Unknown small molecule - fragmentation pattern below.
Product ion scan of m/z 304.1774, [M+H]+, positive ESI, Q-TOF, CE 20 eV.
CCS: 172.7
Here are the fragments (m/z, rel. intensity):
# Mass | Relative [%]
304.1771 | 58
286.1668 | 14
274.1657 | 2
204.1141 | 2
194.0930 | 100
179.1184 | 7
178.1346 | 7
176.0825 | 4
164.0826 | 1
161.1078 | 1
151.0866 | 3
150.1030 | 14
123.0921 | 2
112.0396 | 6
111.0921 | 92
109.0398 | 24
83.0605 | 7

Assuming [M+H]+, subtracting the adduct gives 304.1774 - 1.0073 = 303.1701 Da for the neutral.
We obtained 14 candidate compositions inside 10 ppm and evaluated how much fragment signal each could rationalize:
C12H22FN5O3 -1.8 ppm, 62%
C15H21N5O2 +2.0 ppm, 100%
C13H26N3O3P -3.5 ppm, 62%
C10H22ClN9 +4.8 ppm, 92%
m/z 286.1668 fits C15H20N5O+ from C15H21N5O2 but has no sub-formula in C10H22ClN9.
Formula C15H21N5O2 matches the most product ion signal (+2.0 ppm, 8 rings plus double bonds).
Fragment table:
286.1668 C15H20N5O+, loss of water (H2O)
194.0930 C9H12N3O2+, loss of C6H10N2
179.1184 C10H15N2O+, loss of C5H7N3O
178.1346 C10H16N3+, loss of C5H6N2O2
150.1030 C8H12N3+, loss of C7H10N2O2
111.0921 C6H11N2+, loss of C9H11N3O2
109.0398 C5H5N2O+, loss of C10H17N3O
Fragment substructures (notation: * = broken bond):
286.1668 *CCC(NC(=O)c1ccnn1C)C(*)c1c(C)nn(C)c1C
194.0930 *C1OCCC1NC(=O)c1ccnn1C
179.1184 *C1CCOC1c1c(C)nn(C)c1C
111.0921 *c1c(C)nn(C)c1C
Structure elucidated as Cc1nn(C)c(C)c1C1OCCC1NC(=O)c1ccnn1C; its formula is C15H21N5O2.
